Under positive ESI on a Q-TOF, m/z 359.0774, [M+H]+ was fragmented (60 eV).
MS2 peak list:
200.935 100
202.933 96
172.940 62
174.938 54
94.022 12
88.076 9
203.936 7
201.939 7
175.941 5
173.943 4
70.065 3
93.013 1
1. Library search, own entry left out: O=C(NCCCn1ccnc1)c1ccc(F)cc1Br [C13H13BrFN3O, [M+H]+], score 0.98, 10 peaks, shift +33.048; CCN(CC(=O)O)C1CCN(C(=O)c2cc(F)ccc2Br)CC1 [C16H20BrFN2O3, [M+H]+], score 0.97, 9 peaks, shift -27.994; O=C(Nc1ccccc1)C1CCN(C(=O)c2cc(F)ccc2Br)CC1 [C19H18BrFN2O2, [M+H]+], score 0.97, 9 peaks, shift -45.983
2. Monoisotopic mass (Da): 358.0692
3. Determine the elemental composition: C15H20BrFN2O2
4. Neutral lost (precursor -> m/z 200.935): C8H18N2O
5. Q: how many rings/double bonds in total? 6
6. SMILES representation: CC(C)(CNC(=O)c1ccc(F)cc1Br)N1CCOCC1
